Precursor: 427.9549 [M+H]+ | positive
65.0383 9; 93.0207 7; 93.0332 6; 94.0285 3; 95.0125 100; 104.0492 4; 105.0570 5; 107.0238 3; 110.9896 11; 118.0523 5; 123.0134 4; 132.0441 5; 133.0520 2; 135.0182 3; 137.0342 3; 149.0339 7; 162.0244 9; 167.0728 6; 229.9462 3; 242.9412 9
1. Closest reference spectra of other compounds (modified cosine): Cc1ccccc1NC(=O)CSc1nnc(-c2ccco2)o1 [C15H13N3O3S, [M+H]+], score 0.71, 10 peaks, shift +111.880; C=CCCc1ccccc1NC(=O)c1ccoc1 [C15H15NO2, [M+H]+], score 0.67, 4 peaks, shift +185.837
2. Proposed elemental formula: C14H10IN3O3S
3. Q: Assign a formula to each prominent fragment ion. 132.0441 C8H6NO+, 107.0238 C5H3N2O+, 105.0570 C7H7N+, 104.0492 C7H6N+
4. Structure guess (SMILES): o1c(SCC(=O)Nc2ccc(I)cc2)nnc1-c1ccco1
5. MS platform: Orbitrap ID-X
6. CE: NCE 60
